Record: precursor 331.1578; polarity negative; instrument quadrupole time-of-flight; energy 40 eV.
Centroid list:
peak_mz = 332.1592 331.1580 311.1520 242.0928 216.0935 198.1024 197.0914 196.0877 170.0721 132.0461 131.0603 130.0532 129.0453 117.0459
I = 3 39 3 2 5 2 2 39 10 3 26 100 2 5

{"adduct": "[M-H]-", "neutral_mass": "332.1649", "precursor_ion": "C17H20FN4O2-", "fragments": "311.1520 C17H19N4O2-; 216.0935 C12H11FN3-; 196.0877 C12H10N3-; 170.0721 C10H8N3-; 130.0532 C8H6N2-; 117.0459 C7H5N2-", "neutral_losses": "FH (hydrogen fluoride) to 311.1520", "formula": "C17H21FN4O2", "rdbe": "9", "groups": "amide; tertiary amine; benzene ring; morpholine; pyrrolidine; pyrazole", "smiles": "O=C(C1CC(F)CN1Cc1ccc2cn[nH]c2c1)N1CCOCC1"}
